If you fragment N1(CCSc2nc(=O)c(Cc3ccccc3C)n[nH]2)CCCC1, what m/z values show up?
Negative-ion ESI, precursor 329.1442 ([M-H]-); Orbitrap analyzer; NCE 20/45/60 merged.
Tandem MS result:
STRONG: m/z 57.975,232.054,329.143
MEDIUM: m/z 258.070
WEAK: m/z 41.014,41.998
